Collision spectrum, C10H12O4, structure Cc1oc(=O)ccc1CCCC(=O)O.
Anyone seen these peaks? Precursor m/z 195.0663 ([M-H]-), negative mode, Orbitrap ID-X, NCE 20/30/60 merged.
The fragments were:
>30%: 41.003 [C2HO-]; 109.066 [C7H9O-]; 151.076 [C9H11O2-]
5-30%: 59.014 [C2H3O2-]; 107.087 [C8H11-]; 123.045 [C7H7O2-]; 135.045 [C8H7O2-]; 195.066 [C10H11O4-]
